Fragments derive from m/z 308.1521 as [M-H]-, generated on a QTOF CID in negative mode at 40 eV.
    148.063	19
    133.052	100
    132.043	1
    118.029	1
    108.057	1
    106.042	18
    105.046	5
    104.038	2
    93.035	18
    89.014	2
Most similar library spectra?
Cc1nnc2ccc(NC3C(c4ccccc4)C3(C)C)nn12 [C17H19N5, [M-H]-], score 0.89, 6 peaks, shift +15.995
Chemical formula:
C17H19N5O
What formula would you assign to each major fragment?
148.063 C6H6N5-; 133.052 C6H5N4-; 93.035 C6H5O-
Which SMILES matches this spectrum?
Cc1nnc2ccc(NCc3ccccc3OCC3CC3)nn12
